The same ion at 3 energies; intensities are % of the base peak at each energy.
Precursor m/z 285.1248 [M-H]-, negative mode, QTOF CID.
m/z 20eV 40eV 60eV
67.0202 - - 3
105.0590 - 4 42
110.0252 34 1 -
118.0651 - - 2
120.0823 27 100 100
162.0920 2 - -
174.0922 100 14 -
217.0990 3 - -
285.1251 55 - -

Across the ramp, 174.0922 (C11H12NO-) is the base peak at the low end and 120.0823 (C8H10N-) at the high end.
Question: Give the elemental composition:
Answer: C16H18N2O3
Question: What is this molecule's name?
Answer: N-(3-ethylphenyl)-3-[(furan-2-yl)formamido]propanamide
Question: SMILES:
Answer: CCc1cccc(NC(=O)CCNC(=O)c2ccco2)c1
